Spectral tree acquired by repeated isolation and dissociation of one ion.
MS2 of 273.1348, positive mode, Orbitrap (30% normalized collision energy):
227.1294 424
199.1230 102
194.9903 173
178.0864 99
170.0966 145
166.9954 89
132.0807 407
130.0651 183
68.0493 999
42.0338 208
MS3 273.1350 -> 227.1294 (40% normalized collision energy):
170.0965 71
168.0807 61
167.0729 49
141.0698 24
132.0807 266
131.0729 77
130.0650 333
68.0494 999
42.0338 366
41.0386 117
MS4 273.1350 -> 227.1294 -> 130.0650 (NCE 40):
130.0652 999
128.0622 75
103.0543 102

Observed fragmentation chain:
C14H17N4O2+ -(CH2O2)-> C13H15N4+ -(C4H7N3)-> C9H8N+
What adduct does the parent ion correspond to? [M+H]+. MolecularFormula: C14H16N4O2. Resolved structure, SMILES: Cn1cc(CN2Cc3ccccc3CC2C(=O)O)nn1.
